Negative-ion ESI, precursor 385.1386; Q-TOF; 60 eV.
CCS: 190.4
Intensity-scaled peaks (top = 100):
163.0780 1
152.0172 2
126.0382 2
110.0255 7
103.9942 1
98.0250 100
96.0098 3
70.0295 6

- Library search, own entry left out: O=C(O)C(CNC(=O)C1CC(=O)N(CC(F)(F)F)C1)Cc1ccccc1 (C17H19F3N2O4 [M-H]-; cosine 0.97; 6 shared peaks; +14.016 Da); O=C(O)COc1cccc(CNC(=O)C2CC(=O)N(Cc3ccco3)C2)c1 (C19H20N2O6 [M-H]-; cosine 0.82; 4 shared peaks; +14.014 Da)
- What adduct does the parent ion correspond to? [M-H]-
- Monoisotopic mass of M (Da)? 386.1453
- Which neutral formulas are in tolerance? C18H21F3N2O4 (+1.4 ppm), C12H23FN4O9 (+2.5 ppm), C14H28FN2O5PS (+4.7 ppm), C12H24ClFN6O5 (-5.7 ppm), C17H24F5O2P (+6.4 ppm); 119 CHNOPSFCl formulas within 10 ppm
- So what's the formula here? C18H21F3N2O4
- Major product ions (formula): 98.0250 C4H4NO2-, 70.0295 C3H4NO-
- Resolved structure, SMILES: Cc1cccc(CC(CNC(=O)C2CC(=O)N(CC(F)(F)F)C2)C(=O)O)c1
